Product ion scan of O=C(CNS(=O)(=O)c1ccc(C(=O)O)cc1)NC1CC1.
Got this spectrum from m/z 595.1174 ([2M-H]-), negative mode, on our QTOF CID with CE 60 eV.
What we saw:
92.051 | 4; 93.035 | 3 <C6H5O->; 111.057 | 9 <C5H7N2O->; 141.002 | 96 <C6H5O2S->; 156.013 | 59 <C6H6NO2S->; 253.066 | 100 <C11H13N2O3S->
Ion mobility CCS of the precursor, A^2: 221.4
